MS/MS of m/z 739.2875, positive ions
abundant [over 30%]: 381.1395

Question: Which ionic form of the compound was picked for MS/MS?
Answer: [2M+Na]+
Question: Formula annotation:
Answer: C20H20F2N2O2
Question: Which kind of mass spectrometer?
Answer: Bruker timsTOF Pro 2
Question: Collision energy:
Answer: 40 eV
Question: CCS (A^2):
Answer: 261.4
